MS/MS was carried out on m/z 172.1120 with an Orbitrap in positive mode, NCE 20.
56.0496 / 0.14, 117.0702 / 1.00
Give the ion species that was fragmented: [M+H]+
Neutral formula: C12H13N
Name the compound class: Benzenoids > Indanes
What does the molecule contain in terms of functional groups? secondary amine; benzene ring; alkyne
Library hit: rasagiline
Report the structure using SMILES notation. C#CCNC1CCc2ccccc21
